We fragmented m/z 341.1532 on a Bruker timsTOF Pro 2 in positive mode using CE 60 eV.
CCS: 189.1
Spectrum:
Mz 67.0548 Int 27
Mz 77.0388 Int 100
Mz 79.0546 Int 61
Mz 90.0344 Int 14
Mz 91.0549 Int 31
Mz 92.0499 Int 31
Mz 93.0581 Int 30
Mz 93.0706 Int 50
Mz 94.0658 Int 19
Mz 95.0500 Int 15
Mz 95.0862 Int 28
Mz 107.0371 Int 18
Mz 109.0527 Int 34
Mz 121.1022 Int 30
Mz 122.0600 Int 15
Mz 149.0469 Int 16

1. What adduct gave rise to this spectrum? [M+H]+
2. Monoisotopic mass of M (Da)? 340.1457
3. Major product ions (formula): 121.1022 C9H13+, 109.0527 C6H7NO+, 93.0706 C7H9+, 93.0581 C6H7N+, 92.0499 C6H6N+, 91.0549 C7H7+, 79.0546 C6H7+, 77.0388 C6H5+
4. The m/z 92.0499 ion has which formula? C6H6N+
5. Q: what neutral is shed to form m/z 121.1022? C7H12N2O4S
6. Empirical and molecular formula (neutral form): C16H24N2O4S
7. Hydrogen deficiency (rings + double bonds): 6
8. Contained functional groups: amide; methoxy; sulfonamide; benzene ring
9. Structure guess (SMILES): C1CCCC(CCC(=O)Nc2cc(S(N)(=O)=O)ccc2OC)C1
